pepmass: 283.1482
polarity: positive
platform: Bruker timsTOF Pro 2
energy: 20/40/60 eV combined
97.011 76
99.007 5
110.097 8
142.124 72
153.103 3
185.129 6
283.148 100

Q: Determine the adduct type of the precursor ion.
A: [M+H]+
Q: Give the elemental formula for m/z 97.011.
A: C5H5S+
Q: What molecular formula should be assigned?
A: C14H22N2O2S
Q: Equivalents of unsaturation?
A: 5
Q: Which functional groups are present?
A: amide; methoxy; tertiary amine; piperidine; thiophene
Q: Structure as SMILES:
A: COCC1CCCN(CC(=O)NCc2cccs2)C1
Q: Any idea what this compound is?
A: 2-[3-(methoxymethyl)piperidin-1-yl]-N-[(thiophen-2-yl)methyl]acetamide
